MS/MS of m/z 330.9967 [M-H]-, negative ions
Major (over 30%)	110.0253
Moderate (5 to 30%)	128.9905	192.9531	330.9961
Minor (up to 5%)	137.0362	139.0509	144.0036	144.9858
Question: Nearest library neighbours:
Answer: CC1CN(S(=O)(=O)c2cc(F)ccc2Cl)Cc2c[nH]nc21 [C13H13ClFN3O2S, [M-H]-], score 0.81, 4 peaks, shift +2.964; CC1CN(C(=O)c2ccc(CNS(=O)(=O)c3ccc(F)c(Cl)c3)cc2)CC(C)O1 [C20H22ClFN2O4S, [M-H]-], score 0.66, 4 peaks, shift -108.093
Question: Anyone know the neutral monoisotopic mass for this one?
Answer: 332.0034
Question: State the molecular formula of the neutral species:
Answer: C12H10ClFN2O4S
Question: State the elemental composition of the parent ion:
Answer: C12H9ClFN2O4S-
Question: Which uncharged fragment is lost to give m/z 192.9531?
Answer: C6H6N2O2
Question: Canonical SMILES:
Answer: O=C1NC(=O)C2CN(S(=O)(=O)c3cc(F)cc(Cl)c3)CC12
Question: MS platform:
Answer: Bruker timsTOF Pro 2
Question: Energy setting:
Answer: 40 eV
Question: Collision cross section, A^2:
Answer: 159.7
